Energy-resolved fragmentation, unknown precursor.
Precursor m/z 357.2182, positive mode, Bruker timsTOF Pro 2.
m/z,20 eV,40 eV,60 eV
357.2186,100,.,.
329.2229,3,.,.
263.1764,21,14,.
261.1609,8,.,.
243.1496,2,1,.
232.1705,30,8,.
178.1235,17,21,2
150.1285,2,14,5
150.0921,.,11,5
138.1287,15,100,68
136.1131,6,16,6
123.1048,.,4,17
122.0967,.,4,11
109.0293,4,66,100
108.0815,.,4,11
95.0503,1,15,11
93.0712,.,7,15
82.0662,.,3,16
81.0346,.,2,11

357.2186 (C21H29N2O3+) is most intense at low collision energy but is overtaken by 109.0293 (C6H5O2+) at high collision energy.
Question: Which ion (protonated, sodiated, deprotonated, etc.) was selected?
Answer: [M+H]+
Question: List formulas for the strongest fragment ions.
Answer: 263.1764 C15H23N2O2+; 232.1705 C15H22NO+; 178.1235 C11H16NO+; 150.1285 C10H16N+; 150.0921 C9H12NO+; 138.1287 C9H16N+; 136.1131 C9H14N+; 123.1048 C8H13N+
Question: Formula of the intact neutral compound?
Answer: C21H28N2O3
Question: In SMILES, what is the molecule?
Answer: Cc1cc(C(=O)NC2C3CCCN(C(=O)C4CC45CC5)C3C2(C)C)co1
